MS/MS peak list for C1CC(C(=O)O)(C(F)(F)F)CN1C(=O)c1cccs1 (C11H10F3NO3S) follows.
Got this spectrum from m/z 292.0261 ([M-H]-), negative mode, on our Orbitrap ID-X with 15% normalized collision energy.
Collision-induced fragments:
S (over 30%): 208.0231 [C7H5F3NO3-],248.0356 [C10H9F3NOS-] | M (5 to 30%): 62.9883,98.0406,126.0014 [C5H4NOS-],228.0294 [C10H8F2NOS-] | W (up to 5%): 82.9958 [C4H3S-],292.0257 [C11H9F3NO3S-]
